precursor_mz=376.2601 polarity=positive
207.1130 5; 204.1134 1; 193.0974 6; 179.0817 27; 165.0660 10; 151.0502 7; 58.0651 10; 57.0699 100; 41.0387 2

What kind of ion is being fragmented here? [M+H]+. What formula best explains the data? C21H33N3O3. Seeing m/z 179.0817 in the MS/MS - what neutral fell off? C12H23NO. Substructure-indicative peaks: 57.0699 = butyl cation. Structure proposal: CCOC(=O)c1ccc(N2CCCN(C(=O)C(C)C(CC)CC)CC2)nc1. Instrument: Orbitrap ID-X. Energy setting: 60% (normalized).
